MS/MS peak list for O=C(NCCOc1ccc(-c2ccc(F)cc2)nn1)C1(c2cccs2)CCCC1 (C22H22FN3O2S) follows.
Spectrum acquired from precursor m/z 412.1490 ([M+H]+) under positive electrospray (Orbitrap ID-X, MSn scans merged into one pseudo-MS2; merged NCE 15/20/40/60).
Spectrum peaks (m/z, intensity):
222.0948 999 C12H16NOS+
97.0106 679 C5H5S+
151.0576 514 C9H11S+
72.0443 408 C3H6NO+
67.0542 199 C5H7+
44.0495 77 C2H6N+
53.0386 44 C4H5+
44.9794 28
138.0914 23 C8H12NO+
